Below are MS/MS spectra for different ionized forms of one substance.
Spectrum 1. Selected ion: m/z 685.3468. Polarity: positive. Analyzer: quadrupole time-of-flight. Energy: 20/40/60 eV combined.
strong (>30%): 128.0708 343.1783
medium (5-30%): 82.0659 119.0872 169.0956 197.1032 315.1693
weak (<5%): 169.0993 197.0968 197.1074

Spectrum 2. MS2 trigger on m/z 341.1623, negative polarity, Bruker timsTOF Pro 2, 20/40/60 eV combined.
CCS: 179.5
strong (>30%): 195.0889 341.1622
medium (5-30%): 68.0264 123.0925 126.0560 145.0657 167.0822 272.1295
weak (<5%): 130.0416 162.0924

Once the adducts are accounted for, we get 342.1698 from 685.3468 as [2M+H]+; 342.1696 from 341.1623 as [M-H]-.
1. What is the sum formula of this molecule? C18H22N4O3
2. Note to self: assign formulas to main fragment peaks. from the [M-H]- precursor, 272.1295 C16H18NO3-; 195.0889 C8H11N4O2-; 145.0657 C10H9O-; 126.0560 C6H8NO2-; 68.0264 C2H2N3-
3. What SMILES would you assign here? CCc1cccc(CC(=O)NC2CC(C(=O)O)CC2n2ccnn2)c1
